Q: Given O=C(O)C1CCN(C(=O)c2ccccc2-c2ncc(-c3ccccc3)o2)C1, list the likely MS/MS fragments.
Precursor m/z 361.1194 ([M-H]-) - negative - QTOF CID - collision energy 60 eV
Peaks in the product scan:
102.0347(31) = C7H4N-, 115.0420(8), 126.0354(8) = C9H4N-, 144.0452(100) = C9H6NO-, 157.0401(21) = C9H5N2O-, 185.0355(17) = C10H5N2O2-, 220.0775(17) = C15H10NO-, 245.0721(9) = C16H9N2O-
